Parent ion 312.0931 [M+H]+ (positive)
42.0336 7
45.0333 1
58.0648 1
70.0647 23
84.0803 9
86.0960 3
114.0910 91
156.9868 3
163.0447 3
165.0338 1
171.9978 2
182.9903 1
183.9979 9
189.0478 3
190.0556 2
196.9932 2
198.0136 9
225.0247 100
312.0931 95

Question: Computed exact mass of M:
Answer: 311.0859
Question: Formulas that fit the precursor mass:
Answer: C14H18ClN3OS (-0.3 ppm), C13H20Cl2FNO2 (+1.0 ppm), C11H19ClFN3O2S (-4.0 ppm); 25 CHNOPSFCl formulas within 5 ppm
Question: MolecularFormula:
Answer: C14H18ClN3OS
Question: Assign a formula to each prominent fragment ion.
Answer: 225.0247 C10H10ClN2S+; 114.0910 C6H12NO+; 70.0647 C4H8N+
Question: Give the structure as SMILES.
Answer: C1CN(CCNc2nc3c(C)cc(Cl)cc3s2)CCO1
Question: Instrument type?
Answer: Orbitrap ID-X
Question: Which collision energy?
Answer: merged NCE 20/30/60
